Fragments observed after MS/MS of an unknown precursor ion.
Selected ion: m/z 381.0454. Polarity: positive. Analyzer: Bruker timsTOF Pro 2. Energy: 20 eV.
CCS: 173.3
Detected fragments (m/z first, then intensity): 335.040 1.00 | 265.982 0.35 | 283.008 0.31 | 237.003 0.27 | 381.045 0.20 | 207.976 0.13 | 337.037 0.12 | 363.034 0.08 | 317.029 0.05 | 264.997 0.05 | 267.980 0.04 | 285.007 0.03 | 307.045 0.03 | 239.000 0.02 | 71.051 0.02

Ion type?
[M+H]+
Empirical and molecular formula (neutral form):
C16H17BrN2O4
Structure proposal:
O=C(O)C(Cc1c[nH]c2ccc(Br)cc12)NC(=O)C1CCCO1
